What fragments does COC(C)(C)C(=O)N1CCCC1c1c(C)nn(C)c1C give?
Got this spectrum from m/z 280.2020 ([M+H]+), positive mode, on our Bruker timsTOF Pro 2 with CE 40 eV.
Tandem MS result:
Faint [<5%]: m/z 109.077	122.097	161.108	178.134	190.135	220.182
Moderate [5-30%]: m/z 111.092	123.092	135.092	137.108	147.092	148.099	149.108	150.115	151.123
Intense [>30%]: m/z 70.065	73.065	163.124
